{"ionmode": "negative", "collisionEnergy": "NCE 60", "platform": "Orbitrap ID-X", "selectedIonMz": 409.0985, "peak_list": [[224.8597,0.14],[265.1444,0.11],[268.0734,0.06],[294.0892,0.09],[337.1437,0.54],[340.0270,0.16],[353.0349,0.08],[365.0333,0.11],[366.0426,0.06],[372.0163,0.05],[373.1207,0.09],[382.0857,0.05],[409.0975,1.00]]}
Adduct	[M-H]-
Formula	C22H20Cl2N4
Neutral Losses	ClH (hydrogen chloride) to 373.1207
Rdbe	14
Class	Organoheterocyclic compounds > Quinolines and derivatives > Imidazoquinolines
Smiles	n1c(C2CCCCC2)[nH]c2c(Nc3ccc(Cl)c(Cl)c3)nc3ccccc3c12
